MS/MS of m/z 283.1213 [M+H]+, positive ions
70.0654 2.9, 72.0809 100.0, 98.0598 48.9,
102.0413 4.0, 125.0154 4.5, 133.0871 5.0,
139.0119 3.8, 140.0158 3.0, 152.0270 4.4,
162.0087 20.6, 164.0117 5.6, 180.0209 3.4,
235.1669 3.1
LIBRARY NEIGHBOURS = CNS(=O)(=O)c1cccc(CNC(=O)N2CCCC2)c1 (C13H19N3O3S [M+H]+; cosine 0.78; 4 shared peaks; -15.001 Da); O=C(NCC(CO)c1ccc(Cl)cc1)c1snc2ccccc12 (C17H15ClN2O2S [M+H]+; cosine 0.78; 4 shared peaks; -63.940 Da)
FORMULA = C14H19ClN2O2
PRECURSOR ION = C14H20ClN2O2+
FRAGMENTS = 162.0087 C9H5ClN+, 133.0871 C9H11N+, 125.0154 C7H6Cl+, 98.0598 C5H8NO+, 72.0809 C4H10N+
DIAGNOSTIC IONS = 125.0154 = chlorobenzyl
NAME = 1-[2-(4-chlorophenyl)-2-methoxyethyl]-3-cyclopropyl-3-methylurea
SMILES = COC(CNC(=O)N(C)C1CC1)c1ccc(Cl)cc1
INSTRUMENT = Bruker timsTOF Pro 2
COLLISION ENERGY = 40 eV
CCS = 165.6
